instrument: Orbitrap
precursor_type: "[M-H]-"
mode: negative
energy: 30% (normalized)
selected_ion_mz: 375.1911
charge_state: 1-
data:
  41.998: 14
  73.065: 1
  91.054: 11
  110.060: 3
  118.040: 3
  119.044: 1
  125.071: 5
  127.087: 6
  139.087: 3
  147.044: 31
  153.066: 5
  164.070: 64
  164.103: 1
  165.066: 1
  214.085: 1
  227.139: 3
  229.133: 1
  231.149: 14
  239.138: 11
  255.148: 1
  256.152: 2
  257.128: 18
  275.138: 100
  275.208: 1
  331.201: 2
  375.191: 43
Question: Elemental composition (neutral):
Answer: C20H28N2O5
Question: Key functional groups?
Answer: carboxylic acid, amide, carbamate, benzene ring, piperidine
Question: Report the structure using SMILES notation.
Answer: CC(C)(C)OC(=O)N1CCC(C(=O)NC(Cc2ccccc2)C(=O)O)CC1
